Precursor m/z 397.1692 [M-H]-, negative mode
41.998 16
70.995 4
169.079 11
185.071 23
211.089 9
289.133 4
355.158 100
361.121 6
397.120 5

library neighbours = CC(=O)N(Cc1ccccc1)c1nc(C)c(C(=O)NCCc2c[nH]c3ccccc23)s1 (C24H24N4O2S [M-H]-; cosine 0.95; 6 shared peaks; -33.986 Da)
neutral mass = 398.1776
formula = C21H26N4O2S
diagnostic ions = 41.998 = cyanate
class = Organoheterocyclic compounds > Indoles and derivatives > Indoles
smiles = CC(=O)N(CC(C)C)c1nc(C)c(C(=O)NCCc2c[nH]c3ccccc23)s1
instrument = Orbitrap ID-X
collision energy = NCE 20%
